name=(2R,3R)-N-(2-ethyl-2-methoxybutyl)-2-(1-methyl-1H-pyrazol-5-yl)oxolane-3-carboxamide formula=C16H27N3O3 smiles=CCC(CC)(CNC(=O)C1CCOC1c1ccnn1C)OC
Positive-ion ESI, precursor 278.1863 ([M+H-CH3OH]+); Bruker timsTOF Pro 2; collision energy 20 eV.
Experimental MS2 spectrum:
# intense
153.1029 [C8H13N2O+]	278.1864 [C15H24N3O2+]
# moderate
83.0852 [C6H11+]	100.1121 [C6H14N+]	135.0923 [C8H11N2+]	168.1387 [C10H18NO+]	196.1336 [C11H18NO2+]	260.1762 [C15H22N3O+]
# faint
71.0490 [C4H7O+]	126.0918 [C7H12NO+]	175.1228	178.1227 [C11H16NO+]	179.0821 [C9H11N2O2+]	190.0974 [C10H12N3O+]	196.1090 [C9H14N3O2+]	235.1806
